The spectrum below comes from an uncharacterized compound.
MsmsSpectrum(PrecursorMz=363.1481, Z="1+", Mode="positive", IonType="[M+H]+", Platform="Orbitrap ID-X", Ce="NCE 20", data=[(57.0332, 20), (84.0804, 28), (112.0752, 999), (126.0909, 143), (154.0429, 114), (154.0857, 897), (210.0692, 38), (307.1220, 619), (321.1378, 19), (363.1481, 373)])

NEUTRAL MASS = 362.1413
DIAGNOSTIC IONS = 84.0804 = tetrahydropyridinium (piperidine type)
FORMULA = C17H22N4O3S
GROUPS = amide; piperidine; thiophene
SMILES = CCc1nnc(-c2cc(NC(=O)C3CCN(C(C)=O)CC3)c(C)s2)o1
NAME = 1-ACETYL-N-[5-(5-ETHYL-1,3,4-OXADIAZOL-2-YL)-2-METHYLTHIOPHEN-3-YL]PIPERIDINE-4-CARBOXAMIDE
